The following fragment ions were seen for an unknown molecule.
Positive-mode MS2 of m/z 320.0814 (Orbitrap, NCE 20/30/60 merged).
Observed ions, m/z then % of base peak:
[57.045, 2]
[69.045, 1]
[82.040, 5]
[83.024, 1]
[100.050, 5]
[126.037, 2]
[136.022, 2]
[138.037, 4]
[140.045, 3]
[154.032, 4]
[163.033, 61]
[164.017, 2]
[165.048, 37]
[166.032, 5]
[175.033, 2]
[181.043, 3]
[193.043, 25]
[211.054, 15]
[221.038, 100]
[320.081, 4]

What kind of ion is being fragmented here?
[M+H]+
Monoisotopic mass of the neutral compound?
319.0739
Proposed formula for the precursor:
C13H14N5O3S+
Q: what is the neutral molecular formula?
C13H13N5O3S
Which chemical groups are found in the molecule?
amide, thiophene, pyrimidine
Enter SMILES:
Cc1noc(NC(=O)Cn2cnc3sc(C)c(C)c3c2=O)n1
